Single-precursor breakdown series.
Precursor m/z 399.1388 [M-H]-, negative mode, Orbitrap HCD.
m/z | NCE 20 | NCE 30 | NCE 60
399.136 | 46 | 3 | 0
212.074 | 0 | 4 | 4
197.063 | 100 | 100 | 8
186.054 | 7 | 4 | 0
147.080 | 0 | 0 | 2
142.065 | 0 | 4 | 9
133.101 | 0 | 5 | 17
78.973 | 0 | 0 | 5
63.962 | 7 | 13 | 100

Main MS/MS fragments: 133.101 C10H13-; 63.962 O2S-
Elemental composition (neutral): C21H24N2O4S
Putative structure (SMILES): Cc1cc(C)c(C)c(S(=O)(=O)NC(Cc2c[nH]c3ccccc23)C(=O)O)c1C
